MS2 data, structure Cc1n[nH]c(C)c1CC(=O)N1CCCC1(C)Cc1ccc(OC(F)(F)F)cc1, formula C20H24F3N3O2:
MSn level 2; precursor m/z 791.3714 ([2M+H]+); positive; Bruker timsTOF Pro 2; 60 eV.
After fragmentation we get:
109.0767 = 8; 137.0711 = 5; 175.0368 = 4; 260.1256 = 6; 396.1898 = 100
CCS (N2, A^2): 270.4
